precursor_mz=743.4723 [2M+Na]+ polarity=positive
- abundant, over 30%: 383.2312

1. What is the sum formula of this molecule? C21H32N2O3
2. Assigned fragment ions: 383.2312 C21H32N2NaO3+
3. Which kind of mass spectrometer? Bruker timsTOF Pro 2
4. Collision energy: stepped 20/40/60 eV
5. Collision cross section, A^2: 284.3
